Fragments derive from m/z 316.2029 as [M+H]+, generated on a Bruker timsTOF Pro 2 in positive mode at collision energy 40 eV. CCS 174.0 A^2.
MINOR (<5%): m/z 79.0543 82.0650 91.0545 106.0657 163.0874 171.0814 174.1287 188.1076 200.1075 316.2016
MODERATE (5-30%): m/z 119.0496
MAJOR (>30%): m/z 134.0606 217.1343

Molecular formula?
C18H25N3O2
Identify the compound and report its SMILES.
NC(=O)c1cccc(CN2CCCC(N3CCCCC3=O)C2)c1
State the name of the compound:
3-({2-oxo-[1,3'-bipiperidin]-1'-yl}methyl)benzamide
